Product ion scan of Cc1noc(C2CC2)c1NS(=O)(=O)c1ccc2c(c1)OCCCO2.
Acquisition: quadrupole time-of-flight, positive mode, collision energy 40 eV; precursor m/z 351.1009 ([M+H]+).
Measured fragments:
mz = [77.0393, 91.0546, 93.0339, 93.0703, 103.0550, 107.0133, 121.0292, 123.0561, 137.0241, 149.0603, 165.0548, 167.9880, 168.9960, 177.0664, 197.0261, 213.0222]
relInt = [12, 13, 8, 9, 4, 90, 11, 3, 3, 100, 10, 3, 4, 14, 4, 4]
assignment = ["C6H5+", "C7H7+", "C6H5O+", "C7H9+", "C8H7+", "C6H3O2+", "C7H5O2+", "C6H7N2O+", "", "C9H9O2+", "", "", "C7H5O3S+", "", "C9H9O3S+", "C9H9O4S+"]
